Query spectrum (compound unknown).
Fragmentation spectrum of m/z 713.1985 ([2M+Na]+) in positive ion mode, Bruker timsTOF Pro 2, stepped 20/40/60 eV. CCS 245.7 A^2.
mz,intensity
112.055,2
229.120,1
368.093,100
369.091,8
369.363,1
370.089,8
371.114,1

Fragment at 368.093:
C18H19NNaO4S+
Provide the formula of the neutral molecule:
C18H19NO4S
How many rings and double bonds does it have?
10
Title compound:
5-{2-[(2-methoxyphenyl)methyl]pyrrolidine-1-carbonyl}thiophene-2-carboxylic acid
SMILES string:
COc1ccccc1CC1CCCN1C(=O)c1ccc(C(=O)O)s1
